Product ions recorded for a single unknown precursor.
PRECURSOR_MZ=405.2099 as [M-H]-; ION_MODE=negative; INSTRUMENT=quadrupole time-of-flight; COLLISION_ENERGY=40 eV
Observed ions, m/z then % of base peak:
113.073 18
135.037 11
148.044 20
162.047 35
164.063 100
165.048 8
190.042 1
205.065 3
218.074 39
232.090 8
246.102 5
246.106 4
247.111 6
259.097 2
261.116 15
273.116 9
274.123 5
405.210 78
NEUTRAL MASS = 406.2169
PRECURSOR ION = C24H26FN4O-
FRAGMENTS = 218.074 C11H9FN3O-, 164.063 C8H7FN3-, 162.047 C8H5FN3-, 148.044 C8H5FN2-, 113.073 C5H9N2O-
FORMULA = C24H27FN4O
RDBE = 13
GROUPS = amide; tertiary amine; benzene ring; pyrrolidine; imidazole; aryl fluoride
SMILES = O=C(NCc1nc2cc(F)ccc2[nH]1)C1CCN(CC2CCCc3ccccc32)C1
